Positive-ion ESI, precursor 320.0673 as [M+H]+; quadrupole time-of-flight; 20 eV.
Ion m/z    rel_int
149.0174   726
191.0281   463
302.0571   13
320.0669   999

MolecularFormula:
C15H11F2N3OS
Structural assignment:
O=C(CSc1ncc2ccccn12)Nc1ccc(F)c(F)c1
